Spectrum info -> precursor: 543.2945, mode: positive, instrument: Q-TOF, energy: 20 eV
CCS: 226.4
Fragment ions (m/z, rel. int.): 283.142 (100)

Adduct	[2M+Na]+
Formula	C15H20N2O2
Fragments	283.142 C15H20N2NaO2+
